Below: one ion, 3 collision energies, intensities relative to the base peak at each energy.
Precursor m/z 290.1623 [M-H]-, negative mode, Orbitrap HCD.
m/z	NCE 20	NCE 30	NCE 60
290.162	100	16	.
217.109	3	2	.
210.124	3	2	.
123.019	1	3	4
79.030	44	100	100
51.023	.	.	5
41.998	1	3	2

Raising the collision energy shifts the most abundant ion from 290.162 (C14H20N5O2-) to 79.030 (C4H3N2-).
For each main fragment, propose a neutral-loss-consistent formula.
79.030 C4H3N2-
Best-fit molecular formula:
C14H21N5O2
Top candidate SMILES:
CN(C)C(=O)CN1CCC(NC(=O)c2ccnnc2)CC1
